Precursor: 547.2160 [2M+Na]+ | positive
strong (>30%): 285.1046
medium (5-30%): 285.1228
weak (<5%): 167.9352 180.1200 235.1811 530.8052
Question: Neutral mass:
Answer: 262.1140
Question: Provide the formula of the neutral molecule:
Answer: C14H18N2OS
Question: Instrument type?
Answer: Bruker timsTOF Pro 2
Question: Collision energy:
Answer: 60 eV
Question: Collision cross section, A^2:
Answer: 227.4
